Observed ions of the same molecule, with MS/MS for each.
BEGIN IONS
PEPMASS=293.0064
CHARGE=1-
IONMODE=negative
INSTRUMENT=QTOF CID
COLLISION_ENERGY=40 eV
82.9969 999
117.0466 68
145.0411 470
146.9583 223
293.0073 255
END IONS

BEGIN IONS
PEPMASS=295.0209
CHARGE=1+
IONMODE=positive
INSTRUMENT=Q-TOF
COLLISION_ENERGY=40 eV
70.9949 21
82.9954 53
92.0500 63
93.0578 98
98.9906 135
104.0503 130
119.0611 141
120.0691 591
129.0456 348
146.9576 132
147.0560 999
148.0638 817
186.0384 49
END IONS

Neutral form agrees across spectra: 294.0137 from 293.0064 as [M-H]-; 294.0136 from 295.0209 as [M+H]+.
{"formula": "C12H10N2O3S2", "fragments": "from the [M-H]- precursor, 146.9583 C4H3O2S2-, 145.0411 C8H5N2O-, 117.0466 C7H5N2-, 82.9969 C4H3S-", "smiles": "O=C1NCc2cccc(NS(=O)(=O)c3cccs3)c21", "name": "N-(3-oxo-2,3-dihydro-1H-isoindol-4-yl)thiophene-2-sulfonamide"}
